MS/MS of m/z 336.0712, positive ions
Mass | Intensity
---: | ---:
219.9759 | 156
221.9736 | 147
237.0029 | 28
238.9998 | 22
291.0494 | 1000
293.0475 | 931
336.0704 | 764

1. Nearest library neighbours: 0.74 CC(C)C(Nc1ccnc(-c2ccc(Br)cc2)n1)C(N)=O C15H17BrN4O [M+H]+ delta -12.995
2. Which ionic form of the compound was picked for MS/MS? [M+H]+
3. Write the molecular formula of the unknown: C15H18BrN3O
4. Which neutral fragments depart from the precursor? CH3NO (formamide (or NH3 + CO)) to 291.0494
5. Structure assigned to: 2-{[(6-bromoquinolin-8-yl)methyl]amino}-2-methylbutanamide
6. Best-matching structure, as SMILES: CCC(C)(NCc1cc(Br)cc2cccnc12)C(N)=O
7. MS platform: Bruker timsTOF Pro 2
8. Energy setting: 20 eV
9. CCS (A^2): 166.6
